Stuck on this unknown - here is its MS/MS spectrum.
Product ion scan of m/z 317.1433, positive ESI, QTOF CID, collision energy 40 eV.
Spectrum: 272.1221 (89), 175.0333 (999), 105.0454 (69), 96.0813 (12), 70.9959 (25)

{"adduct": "[M+H]+", "neutral_mass": "316.1358", "formula": "C16H20N4OS", "smiles": "CC1(C(N)=O)CCCCN1Cc1csc(-c2ccccn2)n1"}
